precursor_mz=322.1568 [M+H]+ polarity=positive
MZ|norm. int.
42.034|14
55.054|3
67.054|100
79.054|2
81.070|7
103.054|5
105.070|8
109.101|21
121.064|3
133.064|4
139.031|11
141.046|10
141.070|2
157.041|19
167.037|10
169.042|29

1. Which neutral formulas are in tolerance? C9H20FN9OS (-0.1 ppm), C18H24ClNO2 (-0.1 ppm), C11H23F4N3OS (-0.8 ppm), C13H25Cl2N5 (+2.6 ppm); 17 CHNOPSFCl formulas within 5 ppm
2. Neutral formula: C18H24ClNO2
3. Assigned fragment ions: 169.042 C9H10ClO+; 157.041 C8H10ClO+; 141.046 C8H10Cl+; 139.031 C8H8Cl+; 109.101 C8H13+; 105.070 C8H9+; 67.054 C5H7+; 42.034 C2H4N+
4. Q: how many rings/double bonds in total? 7
5. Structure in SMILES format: Cc1cc(OCC(=O)NCCC2=CCCCC2)cc(C)c1Cl
6. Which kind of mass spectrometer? Orbitrap ID-X
7. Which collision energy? NCE 60%
